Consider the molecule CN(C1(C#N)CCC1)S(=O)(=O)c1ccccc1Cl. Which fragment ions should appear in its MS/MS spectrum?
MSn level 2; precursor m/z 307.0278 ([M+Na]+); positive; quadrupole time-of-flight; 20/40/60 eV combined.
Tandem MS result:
**Strong** 111.000 [C6H4Cl+]; 174.962 [C6H4ClO2S+]; 258.035 [C11H13ClNO2S+]; 280.017 [C11H12ClNNaO2S+]; 307.029 [C12H13ClN2NaO2S+]
**Medium** 74.014 [C6H2+]; 75.023 [C6H3+]; 139.006; 158.966 [C6H4ClOS+]; 260.037
CCS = 165.8
